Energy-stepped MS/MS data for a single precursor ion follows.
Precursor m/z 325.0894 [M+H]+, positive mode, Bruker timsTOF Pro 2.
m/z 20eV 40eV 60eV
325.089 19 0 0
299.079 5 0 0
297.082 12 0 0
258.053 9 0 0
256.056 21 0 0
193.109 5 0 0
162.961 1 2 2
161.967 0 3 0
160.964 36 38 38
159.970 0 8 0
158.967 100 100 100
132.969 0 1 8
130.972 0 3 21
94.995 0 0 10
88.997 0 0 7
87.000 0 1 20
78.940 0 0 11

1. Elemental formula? C14H17ClN4OS
2. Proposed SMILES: C1CN(C(=O)c2scc(C)c2Cl)CCC1Cn1ccnn1
3. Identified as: 1-(3-chloro-4-methylthiophene-2-carbonyl)-4-[(1H-1,2,3-triazol-1-yl)methyl]piperidine
